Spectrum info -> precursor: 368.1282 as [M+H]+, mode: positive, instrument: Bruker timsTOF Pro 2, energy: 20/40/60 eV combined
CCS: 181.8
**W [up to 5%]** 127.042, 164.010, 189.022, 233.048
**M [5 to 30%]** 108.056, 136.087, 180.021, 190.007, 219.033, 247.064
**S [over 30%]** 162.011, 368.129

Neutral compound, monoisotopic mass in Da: 367.1200
What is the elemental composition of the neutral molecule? C19H18ClN5O
Translate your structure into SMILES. c1ccnnc1N1CCCN(C(=O)c2ccc3ccc(Cl)cc3n2)CC1
